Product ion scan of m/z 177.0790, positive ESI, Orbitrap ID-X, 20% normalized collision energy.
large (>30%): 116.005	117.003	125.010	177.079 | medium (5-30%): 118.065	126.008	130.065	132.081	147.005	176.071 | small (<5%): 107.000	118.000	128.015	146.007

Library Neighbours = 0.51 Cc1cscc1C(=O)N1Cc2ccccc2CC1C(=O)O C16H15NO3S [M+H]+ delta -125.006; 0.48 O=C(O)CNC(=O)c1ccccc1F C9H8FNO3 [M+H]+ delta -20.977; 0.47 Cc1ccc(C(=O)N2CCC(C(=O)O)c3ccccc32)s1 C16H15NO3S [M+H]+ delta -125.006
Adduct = [M]+
Candidate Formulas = C10H11NO2 (+3.2 ppm), C7H12FNO3 (-3.2 ppm)
Formula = C10H11NO2
Rdbe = 6
